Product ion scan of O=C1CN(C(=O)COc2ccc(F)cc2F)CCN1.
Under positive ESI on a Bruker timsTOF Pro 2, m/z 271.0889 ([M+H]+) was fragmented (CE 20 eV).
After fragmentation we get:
dominant (>30%) at m/z 142.0740 / 214.0681 / 271.0894.
intermediate (5-30%) at m/z 85.0523 / 85.0763 / 99.0555 / 100.0630 / 113.0711 / 143.0308 / 194.0625 / 243.0943.
minor (<5%) at m/z 141.0657.
